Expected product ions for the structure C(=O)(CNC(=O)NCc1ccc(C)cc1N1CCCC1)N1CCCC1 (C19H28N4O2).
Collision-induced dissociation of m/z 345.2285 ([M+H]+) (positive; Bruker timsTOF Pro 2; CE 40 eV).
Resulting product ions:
+++ [over 30%]: m/z 174.1287 [C12H16N+]
++ [5 to 30%]: m/z 155.0822 [C7H11N2O2+]; 162.1286 [C11H16N+]
+ [up to 5%]: m/z 132.0810 [C9H10N+]; 217.1341 [C13H17N2O+]
Collision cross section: 187.5
